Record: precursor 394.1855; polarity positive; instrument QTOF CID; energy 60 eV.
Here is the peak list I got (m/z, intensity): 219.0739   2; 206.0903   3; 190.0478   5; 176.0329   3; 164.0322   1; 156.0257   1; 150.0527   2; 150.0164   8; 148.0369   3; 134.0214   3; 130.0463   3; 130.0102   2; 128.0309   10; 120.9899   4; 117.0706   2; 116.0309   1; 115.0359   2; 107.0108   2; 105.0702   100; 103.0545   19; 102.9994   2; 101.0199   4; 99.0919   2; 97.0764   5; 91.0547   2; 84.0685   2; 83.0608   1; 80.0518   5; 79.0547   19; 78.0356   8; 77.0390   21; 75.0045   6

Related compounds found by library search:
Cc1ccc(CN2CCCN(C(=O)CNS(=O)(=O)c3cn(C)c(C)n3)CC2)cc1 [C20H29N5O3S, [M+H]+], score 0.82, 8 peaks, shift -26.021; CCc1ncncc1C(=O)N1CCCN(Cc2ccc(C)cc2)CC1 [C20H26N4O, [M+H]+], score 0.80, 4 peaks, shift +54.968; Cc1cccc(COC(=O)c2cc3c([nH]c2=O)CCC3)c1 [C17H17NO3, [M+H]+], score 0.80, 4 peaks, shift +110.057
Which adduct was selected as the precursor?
[M+H]+
Formulas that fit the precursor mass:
C19H22F3N5O (+1.5 ppm), C13H24FN7O6 (+2.6 ppm), C17H27N7S2 (+3.3 ppm), C12H28FN3O10 (+6.0 ppm); 80 CHNOPSFCl formulas within 10 ppm
MolecularFormula:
C19H22F3N5O
Annotated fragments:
105.0702 C8H9+; 103.0545 C8H7+; 97.0764 C5H9N2+; 79.0547 C6H7+; 77.0390 C6H5+
Which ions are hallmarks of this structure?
77.0390 = phenyl
Tentative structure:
O=C(c1nnn(C2CC2)c1C(F)(F)F)N1CCN(CCc2ccccc2)CC1
So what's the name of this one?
1-[1-cyclopropyl-5-(trifluoromethyl)-1H-1,2,3-triazole-4-carbonyl]-4-(2-phenylethyl)piperazine
